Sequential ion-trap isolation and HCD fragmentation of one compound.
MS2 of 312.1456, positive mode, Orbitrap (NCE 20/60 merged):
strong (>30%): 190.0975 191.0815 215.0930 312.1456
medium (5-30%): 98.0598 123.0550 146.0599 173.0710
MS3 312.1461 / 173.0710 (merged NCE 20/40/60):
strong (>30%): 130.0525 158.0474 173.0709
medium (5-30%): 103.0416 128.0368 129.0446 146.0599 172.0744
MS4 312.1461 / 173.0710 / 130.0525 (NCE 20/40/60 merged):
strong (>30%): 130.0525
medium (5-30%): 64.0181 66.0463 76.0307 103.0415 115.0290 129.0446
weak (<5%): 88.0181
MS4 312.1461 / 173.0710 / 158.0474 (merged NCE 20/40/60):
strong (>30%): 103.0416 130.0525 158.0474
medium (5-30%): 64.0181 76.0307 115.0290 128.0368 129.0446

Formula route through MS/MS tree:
C16H18N5O2+, minus C6H9N3O gives C10H9N2O+, minus C2H3O gives C8H6N2+
C16H18N5O2+, minus C6H9N3O gives C10H9N2O+, minus CH3 gives C9H6N2O+
ADDUCT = [M+H]+
FORMULA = C16H17N5O2
CLASS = Organoheterocyclic compounds > Diazanaphthalenes > Benzodiazines
SMILES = COc1ccc2c(C)nc(Nc3nc(=O)c(C)c(C)[nH]3)nc2c1
